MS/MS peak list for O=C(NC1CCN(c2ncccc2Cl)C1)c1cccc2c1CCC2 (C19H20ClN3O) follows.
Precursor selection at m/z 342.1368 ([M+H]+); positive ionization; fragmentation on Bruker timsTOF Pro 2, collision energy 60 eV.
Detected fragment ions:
over 30%: 91.055 [C7H7+] / 115.055 [C9H7+] / 117.070 [C9H9+]
5 to 30%: 111.995 [C5H3ClN+] / 141.022 [C6H6ClN2+] / 145.065 [C10H9O+]
up to 5%: 166.030
Collision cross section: 181.8
